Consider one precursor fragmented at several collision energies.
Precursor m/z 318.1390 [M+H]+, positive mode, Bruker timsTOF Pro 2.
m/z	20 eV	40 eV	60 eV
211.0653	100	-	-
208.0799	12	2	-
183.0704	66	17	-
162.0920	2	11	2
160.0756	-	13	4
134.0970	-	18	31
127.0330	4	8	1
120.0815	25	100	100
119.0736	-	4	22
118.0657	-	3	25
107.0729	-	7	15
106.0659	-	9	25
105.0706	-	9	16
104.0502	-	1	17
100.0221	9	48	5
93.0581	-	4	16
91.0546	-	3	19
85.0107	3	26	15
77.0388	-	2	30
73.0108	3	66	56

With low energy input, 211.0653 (C8H11N4OS+) is the prominent product ion; with high energy input, 120.0815 (C8H10N+) is.
- Major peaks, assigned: 211.0653 C8H11N4OS+, 208.0799 C11H14NOS+, 183.0704 C7H11N4S+, 162.0920 C10H12NO+, 160.0756 C10H10NO+, 134.0970 C9H12N+, 120.0815 C8H10N+, 119.0736 C8H9N+
- Molecular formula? C15H19N5OS
- Can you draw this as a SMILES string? CC(SCc1nnnn1C1CC1)C(=O)N(C)c1ccccc1
